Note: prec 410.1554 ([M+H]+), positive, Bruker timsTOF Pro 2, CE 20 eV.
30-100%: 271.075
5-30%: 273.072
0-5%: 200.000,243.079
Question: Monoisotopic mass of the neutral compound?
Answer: 409.1472
Question: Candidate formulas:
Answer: C19H24FN3O4S (+2.4 ppm), C15H28Cl2F3N3O2 (-7.2 ppm), C15H17F6N7 (+7.7 ppm), C17H24N5O5P (-8.3 ppm); 146 CHNOPSFCl formulas within 10 ppm
Question: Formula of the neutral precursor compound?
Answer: C19H24FN3O4S
Question: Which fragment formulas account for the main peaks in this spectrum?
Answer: 271.075 C11H15N2O4S+
Question: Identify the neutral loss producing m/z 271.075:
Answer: C8H10FN
Question: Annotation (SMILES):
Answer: CCN(CC)S(=O)(=O)c1ccc(=O)n(CC(=O)NCCc2ccc(F)cc2)c1
